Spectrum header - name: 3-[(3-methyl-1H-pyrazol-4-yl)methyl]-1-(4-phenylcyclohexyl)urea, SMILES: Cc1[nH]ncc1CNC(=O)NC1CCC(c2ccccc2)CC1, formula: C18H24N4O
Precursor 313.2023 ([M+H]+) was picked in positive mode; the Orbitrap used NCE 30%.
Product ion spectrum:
(83.0600, 100),
(95.0599, 39),
(138.0657, 6),
(174.1273, 3),
(219.1492, 4),
(313.2016, 4)
